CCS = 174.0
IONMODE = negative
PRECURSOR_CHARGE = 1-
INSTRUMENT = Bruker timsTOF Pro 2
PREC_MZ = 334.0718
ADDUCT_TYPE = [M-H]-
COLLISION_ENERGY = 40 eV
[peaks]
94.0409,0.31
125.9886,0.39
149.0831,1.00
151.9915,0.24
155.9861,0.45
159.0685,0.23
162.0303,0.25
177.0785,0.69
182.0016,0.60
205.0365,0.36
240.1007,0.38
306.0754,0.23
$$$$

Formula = C14H14ClN5O3
Smiles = O=C(c1ccc([N+](=O)[O-])c(Cl)c1)N1CCCC(c2nnc[nH]2)C1
Name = 1-(3-chloro-4-nitrobenzoyl)-3-(4H-1,2,4-triazol-3-yl)piperidine
